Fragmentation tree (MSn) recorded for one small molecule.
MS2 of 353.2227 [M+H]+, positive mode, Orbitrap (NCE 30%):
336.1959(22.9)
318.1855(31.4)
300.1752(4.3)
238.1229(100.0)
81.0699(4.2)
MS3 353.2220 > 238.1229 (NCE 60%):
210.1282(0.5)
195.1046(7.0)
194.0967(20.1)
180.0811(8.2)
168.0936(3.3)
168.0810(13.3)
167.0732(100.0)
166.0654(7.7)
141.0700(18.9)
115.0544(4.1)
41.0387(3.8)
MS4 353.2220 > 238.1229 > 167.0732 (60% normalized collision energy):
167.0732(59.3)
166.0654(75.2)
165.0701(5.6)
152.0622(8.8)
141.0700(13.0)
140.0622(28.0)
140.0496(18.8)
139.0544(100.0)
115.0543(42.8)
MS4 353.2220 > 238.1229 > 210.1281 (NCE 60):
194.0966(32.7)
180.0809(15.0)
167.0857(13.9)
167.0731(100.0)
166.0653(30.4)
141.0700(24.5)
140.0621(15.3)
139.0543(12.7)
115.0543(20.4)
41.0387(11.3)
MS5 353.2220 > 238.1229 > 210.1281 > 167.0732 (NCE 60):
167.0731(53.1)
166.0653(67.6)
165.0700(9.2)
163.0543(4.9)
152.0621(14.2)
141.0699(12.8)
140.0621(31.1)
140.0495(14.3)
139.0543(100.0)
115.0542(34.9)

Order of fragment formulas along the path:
C22H29N2O2+ -(C6H13NO)-> C16H16NO+ -(C4H7O)-> C12H9N+
C22H29N2O2+ -(C6H13NO)-> C16H16NO+ -(CO)-> C15H16N+ -(C3H7)-> C12H9N+
formula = C22H28N2O2
smiles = c1cc(C(C)C)ccc1-c1ccc(NC2CCC(O)CC2)c(C(N)=O)c1
name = Grp94 Inhibitor-1
